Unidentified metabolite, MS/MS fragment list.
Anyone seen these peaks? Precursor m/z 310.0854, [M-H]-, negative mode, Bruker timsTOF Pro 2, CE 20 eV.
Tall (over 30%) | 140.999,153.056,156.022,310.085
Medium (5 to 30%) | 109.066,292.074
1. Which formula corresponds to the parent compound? C15H18ClNO4
2. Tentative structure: COc1ccc(Cl)cc1NC(=O)CC1(C(=O)O)CCCC1
